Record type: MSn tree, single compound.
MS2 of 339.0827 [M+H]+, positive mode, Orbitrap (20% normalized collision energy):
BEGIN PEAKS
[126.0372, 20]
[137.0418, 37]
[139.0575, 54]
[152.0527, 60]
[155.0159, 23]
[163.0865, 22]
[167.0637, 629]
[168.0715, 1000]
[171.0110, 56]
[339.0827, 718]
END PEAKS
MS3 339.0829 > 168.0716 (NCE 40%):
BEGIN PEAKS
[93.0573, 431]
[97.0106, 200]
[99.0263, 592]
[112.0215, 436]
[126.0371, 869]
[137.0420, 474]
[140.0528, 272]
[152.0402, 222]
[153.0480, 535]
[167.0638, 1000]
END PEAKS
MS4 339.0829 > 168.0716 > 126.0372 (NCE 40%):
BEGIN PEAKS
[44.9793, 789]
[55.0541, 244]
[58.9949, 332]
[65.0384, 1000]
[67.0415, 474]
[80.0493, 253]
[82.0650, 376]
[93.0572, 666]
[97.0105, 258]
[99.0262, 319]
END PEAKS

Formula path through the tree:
C15H19N2O3S2+ -(C7H7O3S)-> C8H12N2S+ -(C2H4N)-> C6H8NS+
- Deduce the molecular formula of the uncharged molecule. C15H18N2O3S2
- In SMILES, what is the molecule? CCc1ccc(C(C)=NNS(=O)(=O)c2ccc(OC)cc2)s1
